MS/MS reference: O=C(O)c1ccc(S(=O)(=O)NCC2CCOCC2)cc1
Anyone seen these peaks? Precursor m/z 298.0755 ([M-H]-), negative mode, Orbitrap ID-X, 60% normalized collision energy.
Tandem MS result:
m/z = 48.975 63.962 64.970 93.034 139.993 160.043 178.054
Int. = 27 601 999 24 314 75 536
ion = [HOS-] [O2S-] [HO2S-] [C6H5O-] [C6H4O2S-] [C6H10NO2S-] [C6H12NO3S-]
